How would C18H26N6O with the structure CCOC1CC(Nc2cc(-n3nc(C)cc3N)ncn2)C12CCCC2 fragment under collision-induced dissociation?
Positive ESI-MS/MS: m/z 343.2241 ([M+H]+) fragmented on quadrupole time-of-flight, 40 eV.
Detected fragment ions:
[191.104,100] C8H11N6+;[79.054,64] C6H7+;[217.120,50] C10H13N6+;[271.167,20] C14H19N6+;[98.071,17] C4H8N3+;[343.224,15] C18H27N6O+;
[107.086,13] C8H11+;[81.070,9] C6H9+;[77.039,9] C6H5+;[110.059,9] C6H8NO+;[203.104,8] C9H11N6+;[91.054,7] C7H7+;
[297.182,6] C16H21N6+;[164.093,5];[174.078,5] C8H8N5+;[97.101,4] C7H13+
